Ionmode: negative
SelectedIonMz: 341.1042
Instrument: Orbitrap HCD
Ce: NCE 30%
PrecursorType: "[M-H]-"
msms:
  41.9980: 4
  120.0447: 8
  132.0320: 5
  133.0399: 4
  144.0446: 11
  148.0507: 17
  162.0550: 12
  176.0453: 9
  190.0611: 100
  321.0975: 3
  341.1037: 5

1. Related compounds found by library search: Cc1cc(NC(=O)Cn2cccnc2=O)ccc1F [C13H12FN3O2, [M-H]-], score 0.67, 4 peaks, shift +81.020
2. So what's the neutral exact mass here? 342.1128
3. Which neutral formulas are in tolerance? C20H22OS2 (+0.8 ppm), C12H18N6O4S (+1.3 ppm), C17H15FN4O3 (-3.9 ppm); 40 CHNOPSFCl formulas within 5 ppm
4. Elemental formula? C17H15FN4O3
5. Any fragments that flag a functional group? 41.9980 = cyanate
6. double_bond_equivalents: 12
7. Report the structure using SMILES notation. Cc1ccc(F)c(NC(=O)Cn2cc(-c3nnc(C)o3)ccc2=O)c1
8. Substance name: N-(2-FLUORO-5-METHYLPHENYL)-2-[5-(5-METHYL-1,3,4-OXADIAZOL-2-YL)-2-OXO-1,2-DIHYDROPYRIDIN-1-YL]ACETAMIDE
